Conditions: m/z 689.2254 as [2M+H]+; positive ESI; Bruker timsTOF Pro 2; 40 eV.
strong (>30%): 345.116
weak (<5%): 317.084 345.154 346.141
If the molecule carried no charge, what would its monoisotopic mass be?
344.1085
Suggest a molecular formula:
C17H14F2N4O2
List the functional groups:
amide, benzene ring, pyridine
SMILES:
O=C(c1ccc2nncn2c1)N1CCCc2cc(OC(F)F)ccc21
